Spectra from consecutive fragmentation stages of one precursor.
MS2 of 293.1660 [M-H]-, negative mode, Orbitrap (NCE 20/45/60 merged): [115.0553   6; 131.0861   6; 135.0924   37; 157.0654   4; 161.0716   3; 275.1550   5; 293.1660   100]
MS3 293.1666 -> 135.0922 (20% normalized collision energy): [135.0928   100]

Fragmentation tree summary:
C19H21N2O- -(C11H10O)-> C8H11N2-
formula	C19H22N2O
smiles	c1ccc(C2CC2C(=O)Nc2c(C)cc(C)nc2C)c(C)c1
